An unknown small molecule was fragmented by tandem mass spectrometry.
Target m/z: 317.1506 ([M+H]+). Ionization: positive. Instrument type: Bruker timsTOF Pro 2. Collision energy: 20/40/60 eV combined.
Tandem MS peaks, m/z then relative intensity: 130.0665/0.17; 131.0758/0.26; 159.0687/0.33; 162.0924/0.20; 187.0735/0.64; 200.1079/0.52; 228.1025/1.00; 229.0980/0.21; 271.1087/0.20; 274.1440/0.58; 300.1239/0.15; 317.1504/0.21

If [M+H]+ is correct, the neutral compound is 317.1506 - 1.0073 = 316.1433 Da.
There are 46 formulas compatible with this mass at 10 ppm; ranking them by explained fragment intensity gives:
C17H20N2O4 +3.2 ppm, 94%
C10H17FN8O3 +8.1 ppm, 85%
C11H21N6O3P +6.5 ppm, 79%
Consensus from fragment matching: C17H20N2O4 (+3.2 ppm error, RDBE 9).
Product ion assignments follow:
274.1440 C16H20NO3+, loss of isocyanic acid (CHNO)
271.1087 C15H15N2O3+, loss of ethanol (C2H6O)
229.0980 C13H13N2O2+, loss of C4H8O2
228.1025 C14H14NO2+, loss of C3H7NO2
200.1079 C13H14NO+, loss of C4H7NO3
162.0924 C10H12NO+, loss of C7H9NO3
159.0687 C10H9NO+, loss of C7H12NO3
Annotation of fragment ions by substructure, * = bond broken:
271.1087 *C(=O)C1=C(C)NC(=O)NC1c1ccc(OCC=C)cc1
229.0980 *C1=C(*)C(c2ccc(OCC=C)cc2)NC(=O)N1
162.0924 *NC(*)c1ccc(OCC=C)cc1
159.0687 *NC(*)c1ccc(OCC=C)cc1
The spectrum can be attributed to ethyl 6-methyl-2-oxo-4-[4-(prop-2-en-1-yloxy)phenyl]-1,2,3,4-tetrahydropyrimidine-5-carboxylate, C17H20N2O4, C=CCOc1ccc(C2NC(=O)NC(C)=C2C(=O)OCC)cc1.
